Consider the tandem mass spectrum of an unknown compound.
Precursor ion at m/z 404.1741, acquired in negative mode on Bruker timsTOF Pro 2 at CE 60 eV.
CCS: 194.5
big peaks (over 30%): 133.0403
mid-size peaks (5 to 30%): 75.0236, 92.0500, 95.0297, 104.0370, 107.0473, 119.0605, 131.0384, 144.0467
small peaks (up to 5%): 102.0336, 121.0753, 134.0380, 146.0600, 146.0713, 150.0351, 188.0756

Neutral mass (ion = [M+HCOO]-): 404.1741 - 44.9982 = 359.1759 Da.
formula_candidates=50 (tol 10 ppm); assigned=C18H22FN5O2; error=+0.4 ppm; rdbe=10
Major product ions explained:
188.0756 C11H9FN2-, loss of C8H14N3O4
146.0713 C8H8N3-, loss of C11H15FN2O4
133.0403 C7H5N2O-, loss of C12H18FN3O3
119.0605 C7H7N2-, loss of C12H16FN3O4
95.0297 C6H4F-, loss of C13H19N5O4
92.0500 C6H6N-, loss of C13H17FN4O4
75.0236 C6H3-, loss of C13H20FN5O4
Cleavage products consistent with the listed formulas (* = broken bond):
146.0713 *C1CN(*)CC1c1cnn(C)c1
95.0297 *c1ccccc1F
75.0236 *c1ccccc1*
With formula C18H22FN5O2, the structure that explains the spectrum is Cn1cc(C2CN(CC(=O)NCc3ccccc3F)CC2C(N)=O)cn1.
